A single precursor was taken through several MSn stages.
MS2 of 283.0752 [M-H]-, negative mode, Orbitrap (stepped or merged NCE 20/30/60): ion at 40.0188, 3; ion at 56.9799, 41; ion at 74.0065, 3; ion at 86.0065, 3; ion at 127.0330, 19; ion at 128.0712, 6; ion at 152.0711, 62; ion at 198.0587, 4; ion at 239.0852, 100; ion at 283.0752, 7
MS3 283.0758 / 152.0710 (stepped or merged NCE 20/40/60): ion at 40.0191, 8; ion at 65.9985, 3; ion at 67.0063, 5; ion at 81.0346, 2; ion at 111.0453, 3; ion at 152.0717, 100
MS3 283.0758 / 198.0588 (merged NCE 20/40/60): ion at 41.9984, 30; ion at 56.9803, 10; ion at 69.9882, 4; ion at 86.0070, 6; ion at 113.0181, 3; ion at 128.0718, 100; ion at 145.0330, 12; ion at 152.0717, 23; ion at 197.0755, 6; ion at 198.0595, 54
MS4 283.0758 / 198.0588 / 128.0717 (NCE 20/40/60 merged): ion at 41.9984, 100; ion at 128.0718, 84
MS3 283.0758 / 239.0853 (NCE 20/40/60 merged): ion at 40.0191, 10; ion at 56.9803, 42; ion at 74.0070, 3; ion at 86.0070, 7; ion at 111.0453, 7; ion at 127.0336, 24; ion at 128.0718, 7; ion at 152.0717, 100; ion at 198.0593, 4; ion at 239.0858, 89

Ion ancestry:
C12H15N2O4S-, minus CO2 gives C11H15N2O2S-
1. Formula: C12H16N2O4S
2. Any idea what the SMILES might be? O=C(O)c1csc(CCNC(=O)C2CCCCO2)n1
